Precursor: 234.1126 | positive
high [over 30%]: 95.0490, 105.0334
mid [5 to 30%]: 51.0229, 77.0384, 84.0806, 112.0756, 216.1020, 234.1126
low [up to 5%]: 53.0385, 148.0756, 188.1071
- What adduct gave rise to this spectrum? [M+H]+
- Candidate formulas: C13H15NO3 (+0.6 ppm), C11H17F2NS (+1.5 ppm), C6H15N7OS (-2.4 ppm), C10H16FNO4 (-4.3 ppm), C7H16N5O2P (+5.0 ppm); 6 CHNOPSFCl formulas within 5 ppm
- what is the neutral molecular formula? C13H15NO3
- Give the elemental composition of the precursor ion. C13H16NO3+
- Note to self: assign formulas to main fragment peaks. 216.1020 C13H14NO2+, 105.0334 C7H5O+, 95.0490 C6H7O+
- Structurally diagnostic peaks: 105.0334 = benzoyl, 84.0806 = tetrahydropyridinium (piperidine type), 77.0384 = phenyl
- DBE: 7
- Annotation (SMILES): OC(=O)C1CCCN(C(=O)c2ccccc2)C1
- Instrument: Orbitrap ID-X, MSn scans merged into one pseudo-MS2
- Collision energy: stepped or merged NCE 20/30/40/60
